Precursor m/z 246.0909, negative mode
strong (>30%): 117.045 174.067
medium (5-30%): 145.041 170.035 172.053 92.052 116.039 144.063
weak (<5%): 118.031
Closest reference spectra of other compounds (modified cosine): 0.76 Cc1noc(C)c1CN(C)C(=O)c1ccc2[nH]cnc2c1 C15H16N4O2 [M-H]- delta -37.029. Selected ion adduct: [M-H]-. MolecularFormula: C12H13N3O3. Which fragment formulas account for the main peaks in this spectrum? 174.067 C9H8N3O-, 145.041 C8H5N2O-, 117.045 C7H5N2-. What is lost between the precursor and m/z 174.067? C3H4O2. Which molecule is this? 3-[methyl(4-oxo-3,4-dihydroquinazolin-2-yl)amino]propanoic acid. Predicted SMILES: N(C)(CCC(=O)O)c1nc2ccccc2c(=O)[nH]1. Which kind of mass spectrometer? Bruker timsTOF Pro 2. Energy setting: 60 eV. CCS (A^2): 154.5.
